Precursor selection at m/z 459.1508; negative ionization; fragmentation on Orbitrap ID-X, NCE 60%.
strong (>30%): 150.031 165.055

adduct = [M-H]-
neutral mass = 460.1581
formula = C20H28O12
precursor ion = C20H27O12-
class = Organooxygen compounds
np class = Polyketides / Phloroglucinols
name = Apiopaeonoside
smiles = COc1ccc(C(C)=O)c(OC2OC(COC3OCC(O)(CO)C3O)C(O)C(O)C2O)c1
